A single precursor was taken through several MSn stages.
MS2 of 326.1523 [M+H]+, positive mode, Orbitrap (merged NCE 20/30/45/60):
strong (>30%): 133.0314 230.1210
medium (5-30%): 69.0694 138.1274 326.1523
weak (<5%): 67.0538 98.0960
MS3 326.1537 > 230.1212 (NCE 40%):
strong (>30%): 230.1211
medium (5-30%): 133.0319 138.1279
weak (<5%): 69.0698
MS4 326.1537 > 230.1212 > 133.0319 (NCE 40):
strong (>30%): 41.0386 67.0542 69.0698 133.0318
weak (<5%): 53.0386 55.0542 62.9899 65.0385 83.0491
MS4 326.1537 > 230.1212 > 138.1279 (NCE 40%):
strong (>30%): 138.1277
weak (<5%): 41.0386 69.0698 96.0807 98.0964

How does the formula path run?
C15H24N3O3S+ -(C4H4N2O)-> C11H20NO2S+ -(C6H11N)-> C5H9O2S+
C15H24N3O3S+ -(C4H4N2O)-> C11H20NO2S+ -(C2H4O2S)-> C9H16N+
Deduce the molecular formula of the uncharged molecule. C15H23N3O3S
Output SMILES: O=S1(=O)CCC(CN2CCC(COc3ncccn3)CC2)C1
